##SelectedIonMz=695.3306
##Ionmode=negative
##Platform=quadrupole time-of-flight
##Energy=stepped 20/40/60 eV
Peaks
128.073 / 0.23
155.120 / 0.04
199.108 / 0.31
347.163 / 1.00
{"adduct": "[2M-H]-", "formula": "C18H24N2O5", "fragments": "347.163 C18H23N2O5-, 199.108 C9H15N2O3-, 155.120 C8H15N2O-, 128.073 C6H10NO2-", "smiles": "C(C(=O)N1CCC(C(=O)O)CC1)N(C)C(=O)Cc1ccccc1OC", "name": "1-{2-[2-(2-methoxyphenyl)-N-methylacetamido]acetyl}piperidine-4-carboxylic acid"}
